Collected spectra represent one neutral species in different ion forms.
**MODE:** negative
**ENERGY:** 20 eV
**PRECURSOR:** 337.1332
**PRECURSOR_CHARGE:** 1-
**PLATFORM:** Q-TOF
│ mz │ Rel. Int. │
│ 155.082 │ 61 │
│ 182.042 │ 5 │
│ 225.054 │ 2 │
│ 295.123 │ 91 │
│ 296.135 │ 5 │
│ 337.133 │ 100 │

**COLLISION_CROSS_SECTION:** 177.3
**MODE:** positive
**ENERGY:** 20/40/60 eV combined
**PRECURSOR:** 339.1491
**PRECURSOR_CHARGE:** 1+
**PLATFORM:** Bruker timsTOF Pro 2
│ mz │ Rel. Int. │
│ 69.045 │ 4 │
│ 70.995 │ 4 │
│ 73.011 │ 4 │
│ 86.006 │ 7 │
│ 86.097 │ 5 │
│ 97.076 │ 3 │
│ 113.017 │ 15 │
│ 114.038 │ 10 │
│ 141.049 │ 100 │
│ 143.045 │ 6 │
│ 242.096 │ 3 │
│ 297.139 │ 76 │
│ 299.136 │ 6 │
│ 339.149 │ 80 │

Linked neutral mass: 338.1405 from 337.1332 as [M-H]-; 338.1418 from 339.1491 as [M+H]+
1. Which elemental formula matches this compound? C15H22N4O3S
2. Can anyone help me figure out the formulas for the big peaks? from the [M-H]- precursor, 295.123 C13H19N4O2S-, 155.082 C7H11N2O2-
3. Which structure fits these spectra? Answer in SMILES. CCCC1(C)NC(=O)N(Cc2csc(N(CC)C(C)=O)n2)C1=O
